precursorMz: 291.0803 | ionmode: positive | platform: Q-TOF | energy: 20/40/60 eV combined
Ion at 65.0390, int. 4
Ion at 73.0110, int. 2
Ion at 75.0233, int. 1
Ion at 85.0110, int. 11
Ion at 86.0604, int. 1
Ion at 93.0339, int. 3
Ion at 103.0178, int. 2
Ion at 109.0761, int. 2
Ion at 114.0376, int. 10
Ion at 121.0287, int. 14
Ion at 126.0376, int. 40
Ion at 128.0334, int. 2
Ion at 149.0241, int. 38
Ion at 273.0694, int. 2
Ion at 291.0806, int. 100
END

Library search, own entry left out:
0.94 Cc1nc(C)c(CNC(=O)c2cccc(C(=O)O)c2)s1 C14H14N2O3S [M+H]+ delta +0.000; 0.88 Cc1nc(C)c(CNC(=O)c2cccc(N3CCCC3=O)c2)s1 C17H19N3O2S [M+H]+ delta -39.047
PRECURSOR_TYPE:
[M+H]+
From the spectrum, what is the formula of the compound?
C14H14N2O3S
Which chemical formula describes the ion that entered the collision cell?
C14H15N2O3S+
Which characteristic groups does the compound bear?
carboxylic acid, amide, benzene ring, thiazole
Identify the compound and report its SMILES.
Cc1nc(C)c(CNC(=O)c2ccc(C(=O)O)cc2)s1
